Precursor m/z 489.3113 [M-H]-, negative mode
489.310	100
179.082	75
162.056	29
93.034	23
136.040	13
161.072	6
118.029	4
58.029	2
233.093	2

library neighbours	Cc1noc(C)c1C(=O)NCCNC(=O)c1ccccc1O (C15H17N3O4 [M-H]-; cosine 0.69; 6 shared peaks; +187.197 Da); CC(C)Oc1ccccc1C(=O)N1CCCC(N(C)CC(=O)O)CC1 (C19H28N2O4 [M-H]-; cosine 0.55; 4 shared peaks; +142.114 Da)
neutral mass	490.3195
candidate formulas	C31H42N2O3 (-2.0 ppm), C24H47N2O6P (+2.9 ppm), C19H39F5N8O (+3.8 ppm); 42 CHNOPSFCl formulas within 5 ppm
formula	C31H42N2O3
fragments	179.082 C9H11N2O2-; 162.056 C9H8NO2-; 161.072 C9H9N2O-; 136.040 C7H6NO2-; 93.034 C6H5O-
class	Benzene and substituted derivatives / Benzoic acids and derivatives
smiles	CCC=CCC=CCC=CCC=CCC=CCC=CCCC(=O)NCCNC(=O)c1ccccc1O
name	Edasalonexent
instrument	Orbitrap ID-X
collision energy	NCE 20/45/60 merged
